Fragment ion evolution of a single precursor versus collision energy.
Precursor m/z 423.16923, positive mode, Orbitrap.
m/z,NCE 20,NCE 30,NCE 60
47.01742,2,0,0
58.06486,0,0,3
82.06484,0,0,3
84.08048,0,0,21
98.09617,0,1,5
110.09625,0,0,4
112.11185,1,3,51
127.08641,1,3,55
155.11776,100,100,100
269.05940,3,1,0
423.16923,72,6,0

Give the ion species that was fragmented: [M+H]+
So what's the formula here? C19H26N4O5S
Can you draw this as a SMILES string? CCN1CCCC1CNC(=O)c1nc(CCS(=O)(=O)c2ccc(OC)cc2)no1
Name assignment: N-[(1-ETHYLPYRROLIDIN-2-YL)METHYL]-3-[2-(4-METHOXYBENZENESULFONYL)ETHYL]-1,2,4-OXADIAZOLE-5-CARBOXAMIDE
